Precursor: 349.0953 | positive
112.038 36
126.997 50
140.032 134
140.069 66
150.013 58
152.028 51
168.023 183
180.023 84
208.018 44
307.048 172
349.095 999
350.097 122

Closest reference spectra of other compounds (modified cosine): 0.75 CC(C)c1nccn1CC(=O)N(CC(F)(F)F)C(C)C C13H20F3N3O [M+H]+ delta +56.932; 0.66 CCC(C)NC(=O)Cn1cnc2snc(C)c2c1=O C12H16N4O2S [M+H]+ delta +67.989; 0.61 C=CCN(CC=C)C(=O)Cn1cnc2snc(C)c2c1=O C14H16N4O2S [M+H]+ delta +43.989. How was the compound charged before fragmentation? [M+H]+. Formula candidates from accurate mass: C13H15F3N4O2S (+3.6 ppm), C15H13F5N2O2 (-4.9 ppm), C10H14ClFN8O3 (+5.4 ppm); 106 CHNOPSFCl formulas within 10 ppm. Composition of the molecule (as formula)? C13H15F3N4O2S. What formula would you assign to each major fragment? 307.048 C10H10F3N4O2S+, 208.018 C8H6N3O2S+, 140.069 C5H9F3N+, 140.032 C4H5F3NO+, 112.038 C3H5F3N+. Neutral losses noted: C3H6 (propene) to 307.048. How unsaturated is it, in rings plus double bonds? 7. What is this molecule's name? 2-{3-methyl-4-oxo-4H,5H-[1,2]thiazolo[5,4-d]pyrimidin-5-yl}-N-(propan-2-yl)-N-(2,2,2-trifluoroethyl)acetamide. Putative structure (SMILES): Cc1nsc2ncn(CC(=O)N(CC(F)(F)F)C(C)C)c(=O)c12. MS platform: Bruker timsTOF Pro 2. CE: stepped 20/40/60 eV.
